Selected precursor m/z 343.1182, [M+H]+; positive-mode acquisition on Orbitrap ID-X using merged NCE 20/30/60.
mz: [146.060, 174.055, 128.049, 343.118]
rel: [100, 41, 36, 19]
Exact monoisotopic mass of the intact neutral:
342.1117
Elemental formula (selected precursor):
C20H15N4O2+
Major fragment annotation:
146.060 C9H8NO+, 128.049 C9H6N+
Looking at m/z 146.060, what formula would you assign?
C9H8NO+
Loss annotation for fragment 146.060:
C11H7N3O
Top-ranked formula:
C20H14N4O2
Calc. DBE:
16
Groups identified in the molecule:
benzene ring, pyridine
Which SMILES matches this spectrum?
CCc1nc2cc(-c3noc(-c4nccc5ccccc45)n3)ccc2o1
Library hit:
1-[3-(2-ethyl-1,3-benzoxazol-5-yl)-1,2,4-oxadiazol-5-yl]isoquinoline
